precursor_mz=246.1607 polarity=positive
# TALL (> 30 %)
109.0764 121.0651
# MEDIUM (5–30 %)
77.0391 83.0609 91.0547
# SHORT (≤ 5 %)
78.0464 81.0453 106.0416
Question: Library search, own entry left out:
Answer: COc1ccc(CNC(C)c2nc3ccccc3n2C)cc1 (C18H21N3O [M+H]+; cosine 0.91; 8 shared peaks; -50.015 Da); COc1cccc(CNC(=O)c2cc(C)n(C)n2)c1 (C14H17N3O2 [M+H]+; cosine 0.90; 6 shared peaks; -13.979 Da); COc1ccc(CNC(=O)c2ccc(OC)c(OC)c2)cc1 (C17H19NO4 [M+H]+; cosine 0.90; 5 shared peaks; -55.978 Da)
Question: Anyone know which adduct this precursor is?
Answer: [M+H]+
Question: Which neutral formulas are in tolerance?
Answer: C14H19N3O (+2.5 ppm), C12H24NO2P (-4.3 ppm), C9H19F4N3 (+7.8 ppm); 6 CHNOPSFCl formulas within 10 ppm
Question: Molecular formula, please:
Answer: C14H19N3O
Question: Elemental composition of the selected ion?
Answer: C14H20N3O+
Question: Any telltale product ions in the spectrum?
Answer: 121.0651 = methoxybenzyl; 91.0547 = benzyl/tropylium; 77.0391 = phenyl
Question: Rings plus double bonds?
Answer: 7
Question: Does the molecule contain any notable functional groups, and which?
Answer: methoxy, secondary amine, benzene ring, imidazole
Question: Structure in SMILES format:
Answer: c1cc(OC)ccc1CNC(C)c1nccn1C
Question: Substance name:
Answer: [(4-methoxyphenyl)methyl][1-(1-methyl-1H-imidazol-2-yl)ethyl]amine
Question: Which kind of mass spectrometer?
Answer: Bruker timsTOF Pro 2
Question: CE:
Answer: 40 eV
Question: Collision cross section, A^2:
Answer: 153.4
